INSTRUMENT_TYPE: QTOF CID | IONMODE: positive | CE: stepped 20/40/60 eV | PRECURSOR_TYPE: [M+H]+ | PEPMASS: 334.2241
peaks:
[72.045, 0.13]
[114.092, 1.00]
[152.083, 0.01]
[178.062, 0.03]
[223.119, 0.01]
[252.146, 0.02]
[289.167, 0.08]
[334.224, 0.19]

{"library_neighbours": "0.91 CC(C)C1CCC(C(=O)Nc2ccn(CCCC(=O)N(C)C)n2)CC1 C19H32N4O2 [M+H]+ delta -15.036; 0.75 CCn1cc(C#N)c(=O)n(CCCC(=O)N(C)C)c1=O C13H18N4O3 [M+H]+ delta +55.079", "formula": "C17H27N5O2", "smiles": "C12CN(C(=O)Nc3ccn(CCCC(=O)N(C)C)n3)CC1C2(C)C"}
